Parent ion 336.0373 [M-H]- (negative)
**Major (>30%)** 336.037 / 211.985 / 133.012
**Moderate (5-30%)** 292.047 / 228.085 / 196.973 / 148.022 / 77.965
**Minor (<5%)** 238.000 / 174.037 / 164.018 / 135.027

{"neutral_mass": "337.0442", "formula": "C15H15NO4S2", "neutral_losses": "CO2 (carbon dioxide) to 292.047", "smiles": "CC1C2CN(S(=O)(=O)c3csc4ccccc34)C1(C(=O)O)C2", "name": "rac-(1R,4S,5S)-2-(1-benzothiophene-3-sulfonyl)-5-methyl-2-azabicyclo[2.1.1]hexane-1-carboxylic acid", "instrument": "Bruker timsTOF Pro 2", "collision_energy": "20/40/60 eV combined", "ccs": "172.1"}
